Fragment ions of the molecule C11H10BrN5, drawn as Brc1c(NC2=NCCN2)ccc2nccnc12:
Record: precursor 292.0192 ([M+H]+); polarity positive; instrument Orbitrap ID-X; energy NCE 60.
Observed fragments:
strong (>30%): 212.0934 [C11H10N5+] 44.0495 [C2H6N+]
medium (5-30%): 248.9773 [C9H6BrN4+] 156.0557 171.0667 [C9H7N4+] 158.0713 170.0716 144.0557 [C8H6N3+] 170.0584 [C9H6N4+] 186.0777 [C9H8N5+] 185.0825 [C10H9N4+]
weak (<5%): 183.0667 [C10H7N4+] 143.0478 [C8H5N3+] 142.0401 [C8H4N3+] 143.0605 130.0526 [C8H6N2+]
